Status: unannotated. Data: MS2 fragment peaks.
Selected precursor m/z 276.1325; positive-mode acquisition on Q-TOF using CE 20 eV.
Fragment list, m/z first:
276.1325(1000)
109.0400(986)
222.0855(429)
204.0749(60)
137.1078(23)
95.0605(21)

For [M+H]+ the neutral molecule weighs 276.1325 - 1.0073 = 275.1252.
Of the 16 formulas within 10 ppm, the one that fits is C12H16F3N3O (+2.5 ppm, RDBE 5).
Fragment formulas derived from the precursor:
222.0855 C8H11F3N3O+, loss of C4H6
204.0749 C8H9F3N3+, loss of C4H8O
109.0400 C5H5N2O+, loss of C7H12F3N
Interpreted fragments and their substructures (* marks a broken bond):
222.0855 *N(CCC(F)(F)F)C(=O)c1cnn(C)c1
109.0400 *C(=O)c1cnn(C)c1
Structure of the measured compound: N-cyclobutyl-1-methyl-N-(3,3,3-trifluoropropyl)-1H-pyrazole-4-carboxamide, C12H16F3N3O, Cn1cc(C(=O)N(CCC(F)(F)F)C2CCC2)cn1.
